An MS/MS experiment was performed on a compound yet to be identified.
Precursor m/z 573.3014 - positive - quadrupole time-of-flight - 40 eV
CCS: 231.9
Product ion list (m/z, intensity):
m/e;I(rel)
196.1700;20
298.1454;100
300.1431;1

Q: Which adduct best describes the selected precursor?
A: [2M+Na]+
Q: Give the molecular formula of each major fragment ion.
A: 298.1454 C13H25NNaO3S+, 196.1700 C12H22NO+
Q: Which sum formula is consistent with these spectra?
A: C13H25NO3S
Q: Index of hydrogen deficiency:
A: 2
Q: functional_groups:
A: amide; sulfone
Q: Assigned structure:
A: O=S(C)(=O)CC(C)N(C(=O)CC(C)(C)C)C1CC1
